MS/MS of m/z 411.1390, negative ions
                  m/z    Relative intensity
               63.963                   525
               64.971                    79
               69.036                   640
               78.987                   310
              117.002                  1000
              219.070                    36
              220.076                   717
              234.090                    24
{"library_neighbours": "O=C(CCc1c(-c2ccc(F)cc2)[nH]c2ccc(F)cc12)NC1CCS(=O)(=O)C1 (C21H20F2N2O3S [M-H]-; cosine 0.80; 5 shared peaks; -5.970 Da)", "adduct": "[M-H]-", "candidate_formulas": "C22H24N2O4S (+1.5 ppm), C14H24Cl2F2N8 (-1.5 ppm), C12H23ClF2N10S (-5.3 ppm), C15H25FN2O10 (-7.4 ppm), C19H25ClF4O3 (+8.3 ppm); 174 CHNOPSFCl formulas within 10 ppm", "formula": "C22H24N2O4S", "fragments": "220.076 C15H10NO-, 117.002 C4H5O2S-, 69.036 C4H5O-", "smiles": "COc1ccc(-c2[nH]c3ccccc3c2CCC(=O)NC2CCS(=O)(=O)C2)cc1", "instrument": "Bruker timsTOF Pro 2", "collision_energy": "60 eV", "ccs": "195.7"}
